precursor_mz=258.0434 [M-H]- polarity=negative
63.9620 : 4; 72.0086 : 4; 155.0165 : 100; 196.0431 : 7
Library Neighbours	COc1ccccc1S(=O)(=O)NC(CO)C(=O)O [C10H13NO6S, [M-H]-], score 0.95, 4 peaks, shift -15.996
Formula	C10H13NO5S
Fragments	196.0431 C9H10NO2S-; 155.0165 C7H7O2S-; 63.9620 O2S-
Groups	carboxylic acid; alcohol; sulfonamide; benzene ring
Smiles	Cc1cccc(S(=O)(=O)NC(CO)C(=O)O)c1
Instrument	Orbitrap ID-X
Collision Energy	NCE 30%
